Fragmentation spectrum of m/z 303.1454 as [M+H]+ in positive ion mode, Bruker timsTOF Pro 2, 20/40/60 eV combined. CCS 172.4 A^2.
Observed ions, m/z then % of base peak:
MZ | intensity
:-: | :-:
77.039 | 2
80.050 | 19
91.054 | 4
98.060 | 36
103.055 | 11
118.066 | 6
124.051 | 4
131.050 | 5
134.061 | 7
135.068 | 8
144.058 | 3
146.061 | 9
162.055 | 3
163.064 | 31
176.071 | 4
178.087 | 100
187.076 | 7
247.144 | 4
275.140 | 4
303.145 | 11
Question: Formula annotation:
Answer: C15H18N4O3
Question: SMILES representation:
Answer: CCn1cc(C(=O)N2CCc3cc(O)c(OC)cc3C2)nn1
Question: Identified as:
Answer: 2-(1-ethyl-1H-1,2,3-triazole-4-carbonyl)-7-methoxy-1,2,3,4-tetrahydroisoquinolin-6-ol
